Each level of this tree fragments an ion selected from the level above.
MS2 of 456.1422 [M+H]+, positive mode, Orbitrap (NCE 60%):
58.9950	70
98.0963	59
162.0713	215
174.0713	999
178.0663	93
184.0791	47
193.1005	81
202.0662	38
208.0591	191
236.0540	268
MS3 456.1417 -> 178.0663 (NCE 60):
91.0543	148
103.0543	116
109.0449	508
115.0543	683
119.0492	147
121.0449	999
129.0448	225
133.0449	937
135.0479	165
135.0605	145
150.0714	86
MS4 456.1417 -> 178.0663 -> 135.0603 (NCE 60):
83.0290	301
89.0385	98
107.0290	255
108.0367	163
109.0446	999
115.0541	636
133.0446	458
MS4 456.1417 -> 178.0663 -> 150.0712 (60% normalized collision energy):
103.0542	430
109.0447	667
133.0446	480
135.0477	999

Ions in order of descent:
C20H27FN3O4S2+ -(C10H18N2O3S2)-> C10H9FNO+ -(CHNO)-> C9H8F+
C20H27FN3O4S2+ -(C10H18N2O3S2)-> C10H9FNO+ -(CO)-> C9H9FN+
formula	C20H26FN3O4S2
smiles	CS(=O)(=O)NCC1CCCCN1C(=O)C1CSC2(c3ccc(F)cc3)CCC(=O)N12
